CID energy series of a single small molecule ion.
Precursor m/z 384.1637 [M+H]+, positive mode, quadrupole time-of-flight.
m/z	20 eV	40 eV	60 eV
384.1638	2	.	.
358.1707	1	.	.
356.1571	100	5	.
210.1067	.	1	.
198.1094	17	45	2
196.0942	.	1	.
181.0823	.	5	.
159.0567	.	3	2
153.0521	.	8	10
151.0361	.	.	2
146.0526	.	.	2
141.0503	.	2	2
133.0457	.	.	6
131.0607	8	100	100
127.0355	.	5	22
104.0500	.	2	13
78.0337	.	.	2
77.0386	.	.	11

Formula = C20H19F2N5O
Smiles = O=C(Cc1ccc(-n2cnnn2)cc1)N1CCC(c2cccc(F)c2F)CC1
Name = 1-[4-(2,3-difluorophenyl)piperidin-1-yl]-2-[4-(1H-1,2,3,4-tetrazol-1-yl)phenyl]ethan-1-one
